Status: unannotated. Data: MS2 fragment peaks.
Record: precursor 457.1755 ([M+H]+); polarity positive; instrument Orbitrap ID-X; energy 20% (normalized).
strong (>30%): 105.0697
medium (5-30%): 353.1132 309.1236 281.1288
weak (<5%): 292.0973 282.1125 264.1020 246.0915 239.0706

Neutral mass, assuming [M+H]+: 457.1755 - 1.0073 = 456.1682 Da.
The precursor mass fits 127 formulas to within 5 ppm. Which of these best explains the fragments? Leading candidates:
C25H26F2N2O2S -0.2 ppm, 100%
C27H24N2O5 -0.7 ppm, 100%
C22H25ClN6O3 +1.2 ppm, 100%
C21H25N6O4P +1.6 ppm, 100%
Tie-break: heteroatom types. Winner C27H24N2O5 (-0.7 ppm, RDBE 17); runner-up C22H25ClN6O3 needs more element kinds.
Going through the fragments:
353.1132 C19H17N2O5+, loss of C8H8
309.1236 C18H17N2O3+, loss of C9H8O2
292.0973 C18H14NO3+, loss of C9H11NO2
281.1288 C17H17N2O2+, loss of C10H8O3
105.0697 C8H9+, loss of C19H16N2O5
Portions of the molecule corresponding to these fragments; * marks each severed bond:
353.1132 *OC(=O)Nc1c(C)noc1-c1ccc(-c2ccc(CC(=O)O)cc2)cc1
309.1236 *Nc1c(C)noc1-c1ccc(-c2ccc(CC(=O)O)cc2)cc1
292.0973 *c1c(C)noc1-c1ccc(-c2ccc(CC(=O)O)cc2)cc1
105.0697 *C(C)c1ccccc1
These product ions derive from c1cc(CC(=O)O)ccc1-c1ccc(-c2onc(C)c2NC(=O)OC(C)c2ccccc2)cc1, molecular formula C27H24N2O5.
Chemical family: Benzenoids > Benzene and substituted derivatives > Biphenyls and derivatives
